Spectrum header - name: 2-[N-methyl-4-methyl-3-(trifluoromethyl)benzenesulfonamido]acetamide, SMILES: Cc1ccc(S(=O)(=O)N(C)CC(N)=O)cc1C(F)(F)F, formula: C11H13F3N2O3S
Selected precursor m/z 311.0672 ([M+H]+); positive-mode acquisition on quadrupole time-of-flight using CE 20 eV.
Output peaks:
intense (30-100%): m/z 266.046
moderate (5-30%): m/z 223.004	268.043
faint (0-5%): m/z 159.042	187.048
CCS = 165.0
